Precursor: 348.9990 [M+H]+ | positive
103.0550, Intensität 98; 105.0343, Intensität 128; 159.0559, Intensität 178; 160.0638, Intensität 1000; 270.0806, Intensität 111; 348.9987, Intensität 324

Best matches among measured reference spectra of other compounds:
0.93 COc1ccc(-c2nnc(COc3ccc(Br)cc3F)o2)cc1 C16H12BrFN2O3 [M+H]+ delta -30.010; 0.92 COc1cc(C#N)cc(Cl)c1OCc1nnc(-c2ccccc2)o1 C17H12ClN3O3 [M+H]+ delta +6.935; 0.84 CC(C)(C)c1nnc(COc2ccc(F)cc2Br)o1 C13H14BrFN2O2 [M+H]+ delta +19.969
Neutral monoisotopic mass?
347.9910
MolecularFormula:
C15H10BrFN2O2
Peak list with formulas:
270.0806 C15H11FN2O2+
Unsaturation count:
11
Top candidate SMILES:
n1nc(-c2ccccc2)oc1COc1ccc(F)cc1Br
Putative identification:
2-[(2-bromo-4-fluorophenoxy)methyl]-5-phenyl-1,3,4-oxadiazole
MS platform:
Bruker timsTOF Pro 2
CE:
20 eV
Collision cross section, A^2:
168.3
